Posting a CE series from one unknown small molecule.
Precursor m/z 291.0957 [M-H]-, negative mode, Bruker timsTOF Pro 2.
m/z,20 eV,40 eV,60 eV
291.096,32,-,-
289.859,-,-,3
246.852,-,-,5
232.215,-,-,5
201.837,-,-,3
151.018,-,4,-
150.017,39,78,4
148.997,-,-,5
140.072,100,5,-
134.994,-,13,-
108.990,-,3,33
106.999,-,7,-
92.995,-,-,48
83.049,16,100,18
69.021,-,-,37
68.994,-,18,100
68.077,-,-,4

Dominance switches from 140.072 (C7H10NO2-) to 68.994 (CF3-) across the collision energy range.
fragments	150.017 C5H3F3NO-; 140.072 C7H10NO2-; 134.994 C4F3NO-; 83.049 C5H7O-; 69.021 C3H3NO-; 68.994 CF3-
formula	C12H15F3N2O3
name	N-{[1-(hydroxymethyl)cyclobutyl]methyl}-3-methyl-5-(trifluoromethyl)-1,2-oxazole-4-carboxamide
smiles	Cc1noc(C(F)(F)F)c1C(=O)NCC1(CO)CCC1
